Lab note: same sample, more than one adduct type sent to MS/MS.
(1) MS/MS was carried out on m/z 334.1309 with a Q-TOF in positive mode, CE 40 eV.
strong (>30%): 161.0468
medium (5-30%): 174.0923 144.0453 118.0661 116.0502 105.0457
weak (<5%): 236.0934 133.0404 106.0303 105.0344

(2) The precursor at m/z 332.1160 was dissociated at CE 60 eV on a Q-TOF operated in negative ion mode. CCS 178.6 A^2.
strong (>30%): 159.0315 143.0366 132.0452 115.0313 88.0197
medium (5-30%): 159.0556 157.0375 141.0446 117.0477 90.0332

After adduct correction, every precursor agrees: 333.1236 from 334.1309 as [M+H]+, 333.1233 from 332.1160 as [M-H]-.
{"formula": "C18H15N5O2", "fragments": "from the [M-H]- precursor, 159.0556 C9H7N2O-, 159.0315 C7H3N4O-, 143.0366 C7H3N4-, 141.0446 C9H5N2-", "name": "N-(1H-1,2,3-benzotriazol-5-yl)-5-ethyl-3-phenyl-1,2-oxazole-4-carboxamide", "smiles": "C(=O)(Nc1ccc2[nH]nnc2c1)c1c(-c2ccccc2)noc1CC"}
